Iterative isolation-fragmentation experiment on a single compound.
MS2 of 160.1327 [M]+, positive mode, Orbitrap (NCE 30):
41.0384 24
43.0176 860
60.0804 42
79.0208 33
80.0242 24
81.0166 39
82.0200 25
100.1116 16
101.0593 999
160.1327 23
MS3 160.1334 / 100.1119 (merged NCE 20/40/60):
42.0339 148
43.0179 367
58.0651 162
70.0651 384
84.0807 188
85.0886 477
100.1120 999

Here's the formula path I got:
C8H18NO2+, minus C2H4O2 gives C6H14N+
Formula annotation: C8H18NO2+. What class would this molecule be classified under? Organic nitrogen compounds > Organonitrogen compounds > Quaternary ammonium salts. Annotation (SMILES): CC(=O)OC(C)C[N+](C)(C)C. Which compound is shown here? CAS-62-51-1.
